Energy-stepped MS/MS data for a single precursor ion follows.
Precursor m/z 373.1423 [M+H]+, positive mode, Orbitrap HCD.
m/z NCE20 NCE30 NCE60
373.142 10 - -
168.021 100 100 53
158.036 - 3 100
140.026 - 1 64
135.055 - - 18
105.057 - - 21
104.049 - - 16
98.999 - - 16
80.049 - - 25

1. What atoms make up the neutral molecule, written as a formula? C19H21ClN4O2
2. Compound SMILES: CNc1ccc(Cl)c(C(=O)NC2CCN(C(=O)c3ccncc3)CC2)c1
